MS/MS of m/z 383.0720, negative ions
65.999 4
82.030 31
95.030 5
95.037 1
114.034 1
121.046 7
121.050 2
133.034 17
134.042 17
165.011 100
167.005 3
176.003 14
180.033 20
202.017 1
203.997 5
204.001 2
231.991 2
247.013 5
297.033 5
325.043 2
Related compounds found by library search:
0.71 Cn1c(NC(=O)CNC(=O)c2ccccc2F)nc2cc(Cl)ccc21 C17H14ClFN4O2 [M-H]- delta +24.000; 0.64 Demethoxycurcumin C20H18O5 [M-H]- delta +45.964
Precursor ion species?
[M-H]-
State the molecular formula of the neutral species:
C19H14ClFN4O2
Compound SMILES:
c1cc(Cl)cc2nc(NC(=O)c3c(-c4ccc(F)cc4)noc3C)n(C)c12
Instrument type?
Bruker timsTOF Pro 2
CE:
60 eV
CCS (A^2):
189.1
